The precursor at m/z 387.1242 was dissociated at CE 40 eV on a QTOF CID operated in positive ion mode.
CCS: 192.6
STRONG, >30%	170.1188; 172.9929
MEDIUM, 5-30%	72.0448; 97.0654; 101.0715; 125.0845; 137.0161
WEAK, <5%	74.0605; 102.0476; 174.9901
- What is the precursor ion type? [M+H]+
- What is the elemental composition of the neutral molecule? C18H24Cl2N2O3
- Structure, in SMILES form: CC(NC(=O)CN1CCOC2(CCOCC2)C1)c1ccc(Cl)c(Cl)c1
